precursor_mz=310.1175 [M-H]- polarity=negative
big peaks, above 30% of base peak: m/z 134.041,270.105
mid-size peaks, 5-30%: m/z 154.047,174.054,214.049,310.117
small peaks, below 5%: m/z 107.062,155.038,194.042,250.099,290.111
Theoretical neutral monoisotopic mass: 311.1245. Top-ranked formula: C15H16F3N3O. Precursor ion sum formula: C15H15F3N3O-. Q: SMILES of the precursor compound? Cc1cc(NC(=O)CCc2cnn(C)c2)ccc1C(F)(F)F. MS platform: Bruker timsTOF Pro 2. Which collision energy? 40 eV. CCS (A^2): 172.4.
